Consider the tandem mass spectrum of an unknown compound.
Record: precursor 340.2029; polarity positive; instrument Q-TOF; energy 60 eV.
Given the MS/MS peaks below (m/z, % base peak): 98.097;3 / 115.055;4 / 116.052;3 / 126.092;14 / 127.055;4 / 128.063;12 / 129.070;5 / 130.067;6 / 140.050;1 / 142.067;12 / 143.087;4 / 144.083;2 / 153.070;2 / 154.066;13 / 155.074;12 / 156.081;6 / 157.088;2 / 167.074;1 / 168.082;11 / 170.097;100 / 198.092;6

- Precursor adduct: [M+H]+
- Empirical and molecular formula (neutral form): C20H25N3O2
- What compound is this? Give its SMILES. O=C(Cc1c(C)nc2ccccc2c1C)NC(C)CN1CCCC1=O
